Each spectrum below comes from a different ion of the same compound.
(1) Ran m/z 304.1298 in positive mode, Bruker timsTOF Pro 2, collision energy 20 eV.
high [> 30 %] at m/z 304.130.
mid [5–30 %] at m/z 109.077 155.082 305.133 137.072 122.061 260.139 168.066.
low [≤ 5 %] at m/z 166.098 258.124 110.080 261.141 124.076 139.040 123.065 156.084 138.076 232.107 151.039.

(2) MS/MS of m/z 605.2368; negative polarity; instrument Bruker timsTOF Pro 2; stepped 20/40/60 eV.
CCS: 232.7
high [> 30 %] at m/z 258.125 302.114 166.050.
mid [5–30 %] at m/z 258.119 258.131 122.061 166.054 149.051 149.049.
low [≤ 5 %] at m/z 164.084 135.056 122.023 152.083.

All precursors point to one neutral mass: 303.1225 from 304.1298 as [M+H]+, 303.1220 from 605.2368 as [2M-H]-.
Question: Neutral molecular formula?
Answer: C15H17N3O4
Question: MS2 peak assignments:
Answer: from the [2M-H]- precursor, 302.114 C15H16N3O4-; 258.125 C14H16N3O2-; 166.050 C8H8NO3-; 164.084 C8H10N3O-; 122.061 C7H8NO-
Question: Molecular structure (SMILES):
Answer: Cc1nn(C)cc1CC(=O)N1CCc2occc2C1C(=O)O
Question: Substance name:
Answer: 5-[2-(1,3-dimethyl-1H-pyrazol-4-yl)acetyl]-4H,5H,6H,7H-furo[3,2-c]pyridine-4-carboxylic acid
